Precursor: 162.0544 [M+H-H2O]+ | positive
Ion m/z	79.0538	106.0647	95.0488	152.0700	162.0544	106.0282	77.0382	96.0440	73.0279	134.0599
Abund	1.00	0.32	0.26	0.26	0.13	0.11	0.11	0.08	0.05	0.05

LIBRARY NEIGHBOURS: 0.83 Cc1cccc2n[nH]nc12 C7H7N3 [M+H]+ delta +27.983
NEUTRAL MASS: 179.0582
CANDIDATE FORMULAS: C4H10ClN5O (+1.7 ppm), C7H11F2NS (-1.9 ppm), C9H9NO3 (-3.1 ppm)
FORMULA: C9H9NO3
FRAGMENTS: 106.0647 C7H8N+; 106.0282 C6H4NO+; 96.0440 C5H6NO+
SMILES: O=C(O)c1cc2c([nH]c1=O)CCC2
INSTRUMENT: Orbitrap ID-X
COLLISION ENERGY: NCE 45
